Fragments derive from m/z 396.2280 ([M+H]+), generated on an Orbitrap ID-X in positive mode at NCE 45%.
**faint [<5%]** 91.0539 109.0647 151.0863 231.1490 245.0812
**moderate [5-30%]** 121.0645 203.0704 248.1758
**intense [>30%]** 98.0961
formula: C23H29N3O3
smiles: COc1ccccc1CC(=O)N1CCC(Cn2nc3c(cc2=O)CCCC3)CC1
